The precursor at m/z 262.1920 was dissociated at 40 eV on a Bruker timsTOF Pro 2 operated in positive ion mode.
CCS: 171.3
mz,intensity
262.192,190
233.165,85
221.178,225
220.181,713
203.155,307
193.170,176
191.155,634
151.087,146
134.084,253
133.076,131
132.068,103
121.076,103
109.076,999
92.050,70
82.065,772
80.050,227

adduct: [M+H]+
formula: C15H23N3O
rdbe: 6
groups: amide; pyrimidine
smiles: CC(=O)N1CCc2nc(CCC(C)(C)C)ncc2C1
